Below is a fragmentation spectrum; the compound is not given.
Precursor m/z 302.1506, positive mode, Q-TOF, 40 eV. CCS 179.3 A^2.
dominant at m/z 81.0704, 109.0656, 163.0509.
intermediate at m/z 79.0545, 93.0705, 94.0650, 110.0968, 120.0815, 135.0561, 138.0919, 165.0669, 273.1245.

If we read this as [M+H]+, the neutral should be 302.1506 - 1.0073 = 301.1433 Da.
For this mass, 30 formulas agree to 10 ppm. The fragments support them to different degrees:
C9H19N9OS 0.0 ppm, 100%
C16H19N3O3 +2.3 ppm, 100%
C11H20ClN7O +5.1 ppm, 100%
C10H20N7O2P +5.7 ppm, 100%
Fragment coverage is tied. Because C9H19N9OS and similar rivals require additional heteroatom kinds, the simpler C16H19N3O3 is chosen (+2.3 ppm; RDBE 9).
Explaining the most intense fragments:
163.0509 C8H7N2O2+, loss of C8H13NO
138.0919 C8H12NO+, loss of C8H8N2O2
135.0561 C7H7N2O+, loss of C9H13NO2
110.0968 C7H12N+, loss of C9H8N2O3
109.0656 C7H9O+, loss of C9H11N3O2
81.0704 C6H9+, loss of C10H11N3O3
79.0545 C6H7+, loss of C10H13N3O3
Interpreted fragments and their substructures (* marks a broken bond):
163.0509 *Nc1ccc2c(c1)OCC(=O)N2
138.0919 *C(=O)C1CC12CCNCC2
110.0968 *C1CC12CCNCC2
These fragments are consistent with N-(3-oxo-3,4-dihydro-2H-1,4-benzoxazin-7-yl)-6-azaspiro[2.5]octane-1-carboxamide, C16H19N3O3 (C12(CCNCC1)CC2C(=O)Nc1ccc2c(c1)OCC(=O)N2).
